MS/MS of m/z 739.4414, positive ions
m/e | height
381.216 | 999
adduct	[2M+Na]+
formula	C21H30N2O3
instrument	Bruker timsTOF Pro 2
collision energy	60 eV
ccs	263.7
